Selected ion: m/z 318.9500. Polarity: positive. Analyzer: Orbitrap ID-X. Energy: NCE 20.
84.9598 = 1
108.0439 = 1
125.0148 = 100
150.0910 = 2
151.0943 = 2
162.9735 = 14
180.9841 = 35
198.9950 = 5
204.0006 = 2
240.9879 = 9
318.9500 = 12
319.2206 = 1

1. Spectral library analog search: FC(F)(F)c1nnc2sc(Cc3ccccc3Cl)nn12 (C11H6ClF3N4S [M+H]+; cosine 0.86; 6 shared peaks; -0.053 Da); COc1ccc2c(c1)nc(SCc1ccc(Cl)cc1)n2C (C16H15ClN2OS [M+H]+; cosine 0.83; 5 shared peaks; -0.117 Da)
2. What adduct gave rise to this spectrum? [M+H]+
3. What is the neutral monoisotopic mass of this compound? 317.9421
4. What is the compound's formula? C10H8ClIN2
5. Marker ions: 125.0148 = chlorobenzyl
6. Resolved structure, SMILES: C(c1ccccc1Cl)n1cc(I)cn1
